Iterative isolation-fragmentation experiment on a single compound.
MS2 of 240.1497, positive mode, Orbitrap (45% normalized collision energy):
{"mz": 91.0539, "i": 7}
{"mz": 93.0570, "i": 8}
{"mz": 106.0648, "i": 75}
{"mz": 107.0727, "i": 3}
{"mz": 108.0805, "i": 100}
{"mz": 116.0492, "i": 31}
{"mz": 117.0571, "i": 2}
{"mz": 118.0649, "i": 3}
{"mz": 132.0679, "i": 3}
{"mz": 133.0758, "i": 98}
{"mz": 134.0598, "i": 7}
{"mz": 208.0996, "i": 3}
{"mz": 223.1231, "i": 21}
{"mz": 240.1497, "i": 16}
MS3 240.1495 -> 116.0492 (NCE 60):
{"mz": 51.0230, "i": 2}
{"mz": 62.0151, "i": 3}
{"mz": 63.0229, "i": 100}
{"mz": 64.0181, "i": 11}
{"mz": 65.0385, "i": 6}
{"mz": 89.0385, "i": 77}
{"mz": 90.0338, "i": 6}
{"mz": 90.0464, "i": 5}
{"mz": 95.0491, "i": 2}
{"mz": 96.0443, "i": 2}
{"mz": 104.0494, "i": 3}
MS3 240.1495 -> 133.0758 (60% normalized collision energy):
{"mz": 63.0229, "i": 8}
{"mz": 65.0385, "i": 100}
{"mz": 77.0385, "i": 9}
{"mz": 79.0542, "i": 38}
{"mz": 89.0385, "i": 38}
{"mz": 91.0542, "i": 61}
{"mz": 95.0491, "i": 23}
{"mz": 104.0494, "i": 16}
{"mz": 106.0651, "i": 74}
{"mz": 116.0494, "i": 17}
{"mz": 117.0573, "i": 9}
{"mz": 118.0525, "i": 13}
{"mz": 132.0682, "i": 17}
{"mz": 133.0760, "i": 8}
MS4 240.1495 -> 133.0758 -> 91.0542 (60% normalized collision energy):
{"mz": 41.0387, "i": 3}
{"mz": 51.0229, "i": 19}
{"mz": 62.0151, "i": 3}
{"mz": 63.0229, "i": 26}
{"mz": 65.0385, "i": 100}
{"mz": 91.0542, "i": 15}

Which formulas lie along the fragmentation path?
C15H18N3+ -(C7H12N2)-> C8H6N+
C15H18N3+ -(C7H9N)-> C8H9N2+ -(CH2N2)-> C7H7+
Question: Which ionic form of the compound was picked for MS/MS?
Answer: [M+H]+
Question: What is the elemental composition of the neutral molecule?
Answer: C15H17N3
Question: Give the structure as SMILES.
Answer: NC(=Nc1ccccc1C)Nc1ccccc1C
Question: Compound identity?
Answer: 1,3-Di-o-tolylguanidine
